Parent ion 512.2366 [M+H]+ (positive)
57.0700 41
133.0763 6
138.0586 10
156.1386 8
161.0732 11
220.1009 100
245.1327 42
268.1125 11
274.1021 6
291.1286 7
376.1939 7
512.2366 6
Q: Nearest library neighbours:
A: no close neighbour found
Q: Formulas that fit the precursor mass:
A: C15H30F5N9O5 (+0.6 ppm), C23H37N5O4S2 (+1.2 ppm), C20H36Cl2F5N5 (+5.0 ppm); 131 CHNOPSFCl formulas within 5 ppm
Q: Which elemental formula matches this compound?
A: C23H37N5O4S2
Q: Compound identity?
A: Litronesib
Q: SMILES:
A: CCNCCS(=O)(=O)NCC1(c2ccccc2)SC(NC(=O)C(C)(C)C)=NN1C(=O)C(C)(C)C
Q: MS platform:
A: Orbitrap ID-X
Q: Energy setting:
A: NCE 20%
